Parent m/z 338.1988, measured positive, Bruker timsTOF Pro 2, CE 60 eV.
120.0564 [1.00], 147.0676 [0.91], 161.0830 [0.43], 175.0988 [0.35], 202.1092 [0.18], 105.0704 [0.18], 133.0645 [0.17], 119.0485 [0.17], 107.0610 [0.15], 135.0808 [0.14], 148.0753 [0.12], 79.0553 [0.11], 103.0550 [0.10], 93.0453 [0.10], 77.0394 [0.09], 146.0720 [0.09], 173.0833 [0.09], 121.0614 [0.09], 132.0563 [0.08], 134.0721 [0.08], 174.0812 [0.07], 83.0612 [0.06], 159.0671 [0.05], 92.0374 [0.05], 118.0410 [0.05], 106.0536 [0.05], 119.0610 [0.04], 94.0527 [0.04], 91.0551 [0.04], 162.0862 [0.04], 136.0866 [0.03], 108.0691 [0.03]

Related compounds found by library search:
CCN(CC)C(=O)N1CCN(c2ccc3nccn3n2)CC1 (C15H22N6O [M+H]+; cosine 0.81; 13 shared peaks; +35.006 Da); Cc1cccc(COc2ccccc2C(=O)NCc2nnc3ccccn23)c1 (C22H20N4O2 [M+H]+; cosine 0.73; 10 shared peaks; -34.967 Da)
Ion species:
[M+H]+
Formulas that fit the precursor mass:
C17H28N3O2P (-1.2 ppm), C19H23N5O (+3.7 ppm), C17H33Cl2NO (-7.1 ppm), C14H23F4N5 (+7.6 ppm), C13H28FN5O2S (-9.6 ppm); 21 CHNOPSFCl formulas within 10 ppm
Top-ranked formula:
C19H23N5O
Which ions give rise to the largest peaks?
161.0830 C8H9N4+; 147.0676 C7H7N4+; 120.0564 C6H6N3+
What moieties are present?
methoxy, tertiary amine, benzene ring, piperazine, imidazole
Write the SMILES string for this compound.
COc1cccc(C(C)N2CCN(c3ccc4nccn4n3)CC2)c1
